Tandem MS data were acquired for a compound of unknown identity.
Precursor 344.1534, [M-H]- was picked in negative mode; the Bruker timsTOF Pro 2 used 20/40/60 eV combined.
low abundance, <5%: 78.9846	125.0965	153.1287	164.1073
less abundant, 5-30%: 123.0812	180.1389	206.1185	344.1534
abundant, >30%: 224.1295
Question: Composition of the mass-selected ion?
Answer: C16H26NO5S-
Question: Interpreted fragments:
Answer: 224.1295 C12H18NO3-; 180.1389 C11H18NO-; 123.0812 C8H11O-
Question: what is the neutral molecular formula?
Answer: C16H27NO5S
Question: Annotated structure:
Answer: C1(CC(=O)O)(CC(=O)N(C(C)CS(C)(=O)=O)C2CC2)CCCC1
